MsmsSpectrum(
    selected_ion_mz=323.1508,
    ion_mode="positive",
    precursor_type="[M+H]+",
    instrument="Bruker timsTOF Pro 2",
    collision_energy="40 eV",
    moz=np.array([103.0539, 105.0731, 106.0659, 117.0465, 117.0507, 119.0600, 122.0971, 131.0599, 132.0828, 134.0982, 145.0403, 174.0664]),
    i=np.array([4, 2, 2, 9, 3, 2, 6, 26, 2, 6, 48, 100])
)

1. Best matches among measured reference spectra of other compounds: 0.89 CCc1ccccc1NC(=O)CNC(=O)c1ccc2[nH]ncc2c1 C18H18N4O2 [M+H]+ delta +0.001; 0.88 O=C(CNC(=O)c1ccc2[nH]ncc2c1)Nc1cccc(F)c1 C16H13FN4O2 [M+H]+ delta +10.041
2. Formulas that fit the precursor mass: C18H18N4O2 (+1.7 ppm), C14H23FO7 (+2.3 ppm), C9H21F3N4O5 (-8.9 ppm), C13H16F2N8 (-9.5 ppm); 39 CHNOPSFCl formulas within 10 ppm
3. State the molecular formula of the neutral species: C18H18N4O2
4. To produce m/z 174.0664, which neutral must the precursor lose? C9H11NO
5. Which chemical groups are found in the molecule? amide, benzene ring, pyrazole
6. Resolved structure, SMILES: Cc1cccc(C)c1NC(=O)CNC(=O)c1ccc2[nH]ncc2c1
